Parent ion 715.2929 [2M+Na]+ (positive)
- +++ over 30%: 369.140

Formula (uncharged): C16H21F3N2O3
Instrument: Bruker timsTOF Pro 2
CE: 20 eV
CCS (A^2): 259.5
